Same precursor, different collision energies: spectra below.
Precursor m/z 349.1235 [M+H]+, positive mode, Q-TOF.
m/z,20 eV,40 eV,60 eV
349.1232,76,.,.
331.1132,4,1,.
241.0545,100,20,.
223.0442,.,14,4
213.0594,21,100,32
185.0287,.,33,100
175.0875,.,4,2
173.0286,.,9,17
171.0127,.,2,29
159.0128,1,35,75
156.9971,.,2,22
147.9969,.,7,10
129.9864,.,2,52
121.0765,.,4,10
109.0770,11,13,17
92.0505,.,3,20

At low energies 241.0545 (C11H11ClFN2O+) dominates the spectrum; 185.0287 (C8H7ClFN2+) does so at high energies.
- Predicted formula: C17H18ClFN4O
- Suggested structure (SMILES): Cc1ccc(NC(=O)C2CCCN(c3ncc(Cl)cc3F)C2)nc1
- Name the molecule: 1-(5-chloro-3-fluoropyridin-2-yl)-N-(5-methylpyridin-2-yl)piperidine-3-carboxamide
